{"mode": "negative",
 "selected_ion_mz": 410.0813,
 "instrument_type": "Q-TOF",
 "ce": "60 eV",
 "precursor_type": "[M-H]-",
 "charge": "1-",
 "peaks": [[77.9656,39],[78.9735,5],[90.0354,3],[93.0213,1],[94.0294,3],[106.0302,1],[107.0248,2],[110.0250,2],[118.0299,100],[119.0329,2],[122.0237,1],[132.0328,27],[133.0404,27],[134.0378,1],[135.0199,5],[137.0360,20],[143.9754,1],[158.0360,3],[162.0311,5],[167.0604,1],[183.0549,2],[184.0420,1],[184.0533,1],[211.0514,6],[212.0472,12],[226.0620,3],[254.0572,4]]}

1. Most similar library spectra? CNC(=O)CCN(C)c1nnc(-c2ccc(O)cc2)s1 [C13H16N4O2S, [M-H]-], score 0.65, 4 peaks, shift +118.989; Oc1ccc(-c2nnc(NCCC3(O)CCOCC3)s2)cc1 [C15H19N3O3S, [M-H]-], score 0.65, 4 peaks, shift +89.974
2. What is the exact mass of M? 411.0889
3. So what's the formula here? C20H17N3O5S
4. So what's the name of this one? 4-{3-[2-(benzyloxy)phenyl]-1,2,4-oxadiazol-5-yl}-5-methylfuran-2-sulfonamide
5. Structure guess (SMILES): Cc1oc(S(N)(=O)=O)cc1-c1nc(-c2ccccc2OCc2ccccc2)no1
